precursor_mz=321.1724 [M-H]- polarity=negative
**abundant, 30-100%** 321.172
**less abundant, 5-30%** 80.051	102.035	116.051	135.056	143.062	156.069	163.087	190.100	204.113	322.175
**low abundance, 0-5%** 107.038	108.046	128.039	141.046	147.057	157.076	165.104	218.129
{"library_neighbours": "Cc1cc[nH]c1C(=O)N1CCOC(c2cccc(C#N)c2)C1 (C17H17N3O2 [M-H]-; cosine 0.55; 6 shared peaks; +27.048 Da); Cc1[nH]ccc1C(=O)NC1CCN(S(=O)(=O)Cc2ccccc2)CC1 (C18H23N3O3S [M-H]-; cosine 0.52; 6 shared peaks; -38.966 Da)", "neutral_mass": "322.1794", "candidate_formulas": "C19H22N4O (+1.0 ppm), C11H23F5N4O (+1.5 ppm), C9H20F2N10O (+2.2 ppm); 26 CHNOPSFCl formulas within 10 ppm", "formula": "C19H22N4O", "fragments": "116.051 C8H6N-; 102.035 C7H4N-; 80.051 C5H6N-", "groups": "amide; tertiary amine; nitrile; benzene ring", "smiles": "Cc1c[nH]cc1C(=O)N1CCCN(Cc2ccc(C#N)cc2)CC1", "instrument": "Bruker timsTOF Pro 2", "collision_energy": "40 eV", "ccs": "177.9"}
